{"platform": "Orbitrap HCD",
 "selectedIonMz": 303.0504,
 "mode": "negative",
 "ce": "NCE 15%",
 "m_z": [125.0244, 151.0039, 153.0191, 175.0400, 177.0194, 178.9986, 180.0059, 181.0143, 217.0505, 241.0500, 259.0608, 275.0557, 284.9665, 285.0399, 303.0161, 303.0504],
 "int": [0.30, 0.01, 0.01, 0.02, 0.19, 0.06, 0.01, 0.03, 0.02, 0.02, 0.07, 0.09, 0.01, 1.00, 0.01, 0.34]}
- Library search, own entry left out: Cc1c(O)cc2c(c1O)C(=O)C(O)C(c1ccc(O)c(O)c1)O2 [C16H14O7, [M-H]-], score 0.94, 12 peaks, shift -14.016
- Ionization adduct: [M-H]-
- Formula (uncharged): C15H12O7
- Molecule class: Flavonoids / Flavans
- Which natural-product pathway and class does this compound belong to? Shikimates and Phenylpropanoids; Flavonoids
- In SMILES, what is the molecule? Oc1cc(O)cc2c1C(=O)C(O)C(c1ccc(O)c(O)c1)O2
- Compound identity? Taxifolin
- Where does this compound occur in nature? Silybum marianum, Pinus sylvestris, Acacia mearnsii, Acacia carneorum and 125 more
